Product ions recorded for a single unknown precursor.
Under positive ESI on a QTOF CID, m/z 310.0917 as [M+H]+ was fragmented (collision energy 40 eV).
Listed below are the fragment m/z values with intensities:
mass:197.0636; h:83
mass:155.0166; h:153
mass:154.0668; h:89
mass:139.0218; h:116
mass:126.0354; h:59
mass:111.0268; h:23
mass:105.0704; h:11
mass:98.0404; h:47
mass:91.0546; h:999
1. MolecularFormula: C15H16FNO3S
2. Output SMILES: Cc1cccc(S(=O)(=O)CCCn2cc(F)ccc2=O)c1
